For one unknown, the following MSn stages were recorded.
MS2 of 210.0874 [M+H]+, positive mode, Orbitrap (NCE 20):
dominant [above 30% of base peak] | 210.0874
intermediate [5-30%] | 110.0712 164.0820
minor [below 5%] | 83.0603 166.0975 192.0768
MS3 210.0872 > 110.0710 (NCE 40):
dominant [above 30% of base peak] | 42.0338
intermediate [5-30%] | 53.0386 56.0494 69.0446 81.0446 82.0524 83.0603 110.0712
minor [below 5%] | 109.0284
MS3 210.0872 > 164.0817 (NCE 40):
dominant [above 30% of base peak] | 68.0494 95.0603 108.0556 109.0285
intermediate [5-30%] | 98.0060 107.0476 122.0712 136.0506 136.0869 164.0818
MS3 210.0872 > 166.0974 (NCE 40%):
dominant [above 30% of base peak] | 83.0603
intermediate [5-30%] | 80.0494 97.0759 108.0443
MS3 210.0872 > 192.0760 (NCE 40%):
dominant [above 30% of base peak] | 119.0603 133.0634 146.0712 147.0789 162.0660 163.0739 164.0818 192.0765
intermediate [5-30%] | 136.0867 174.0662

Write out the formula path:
C9H12N3O3+ -(C4H4O3)-> C5H8N3+
C9H12N3O3+ -(CH2O2)-> C8H10N3O+
C9H12N3O3+ -(CO2)-> C8H12N3O+
C9H12N3O3+ -(H2O)-> C9H10N3O2+
State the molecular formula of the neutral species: C9H11N3O3
Elucidated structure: Cn1cc(N2CC(C(=O)O)CC2=O)cn1
Molecule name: 1-(1-methyl-1H-pyrazol-4-yl)-5-oxopyrrolidine-3-carboxylic acid
